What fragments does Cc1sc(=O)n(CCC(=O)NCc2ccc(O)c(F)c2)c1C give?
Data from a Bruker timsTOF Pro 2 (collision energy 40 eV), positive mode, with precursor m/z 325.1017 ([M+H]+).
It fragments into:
moz 77.039 | RelativeIntensity 0.05 | ion C6H5+
moz 87.026 | RelativeIntensity 0.03
moz 95.029 | RelativeIntensity 0.02 | ion C6H4F+
moz 105.033 | RelativeIntensity 0.05 | ion C7H5O+
moz 114.038 | RelativeIntensity 0.31 | ion C5H8NS+
moz 123.024 | RelativeIntensity 0.28 | ion C7H4FO+
moz 125.040 | RelativeIntensity 1.00 | ion C7H6FO+
moz 130.033 | RelativeIntensity 0.99 | ion C5H8NOS+
moz 132.028 | RelativeIntensity 0.05
moz 142.033 | RelativeIntensity 0.37 | ion C6H8NOS+
moz 184.043 | RelativeIntensity 0.25 | ion C8H10NO2S+
Collision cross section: 177.7
